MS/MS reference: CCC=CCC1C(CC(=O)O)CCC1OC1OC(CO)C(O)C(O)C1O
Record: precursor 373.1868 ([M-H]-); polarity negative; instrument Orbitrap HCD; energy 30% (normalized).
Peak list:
strong (>30%): 59.0135 [C2H3O2-] 89.0241 [C3H5O3-] 71.0135 [C3H3O2-] 101.0241 [C4H5O3-]
medium (5-30%): 193.1230 [C12H17O2-] 119.0347 [C4H7O4-] 113.0241 [C5H5O3-] 373.1848 [C18H29O8-] 211.1332 [C12H19O3-]
